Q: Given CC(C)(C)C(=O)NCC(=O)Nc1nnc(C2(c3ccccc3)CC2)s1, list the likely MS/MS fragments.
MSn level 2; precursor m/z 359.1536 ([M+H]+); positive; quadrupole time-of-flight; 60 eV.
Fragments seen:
mass | RA | assignment
:--- | :--- | :---
117.070 | 100.0 | C9H9+
115.055 | 81.8 | C9H7+
189.037 | 80.9 | 
143.073 | 70.2 | 
147.027 | 22.4 | 
91.055 | 21.1 | C7H7+
75.002 | 20.6 | 
218.075 | 18.1 | C11H12N3S+
176.053 | 17.3 | 
130.067 | 16.0 | 
148.024 | 14.5 | 
142.066 | 12.9 | 
